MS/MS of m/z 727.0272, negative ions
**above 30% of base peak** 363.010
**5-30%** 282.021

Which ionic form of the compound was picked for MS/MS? [2M-H]-. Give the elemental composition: C13H11F3N2O3S2. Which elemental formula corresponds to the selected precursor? C26H21F6N4O6S4-. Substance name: N-[(5-sulfamoylthiophen-2-yl)methyl]-3-(trifluoromethyl)benzamide. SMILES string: NS(=O)(=O)c1ccc(CNC(=O)c2cccc(C(F)(F)F)c2)s1. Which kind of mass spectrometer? Bruker timsTOF Pro 2. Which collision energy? 40 eV. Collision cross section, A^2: 245.5.
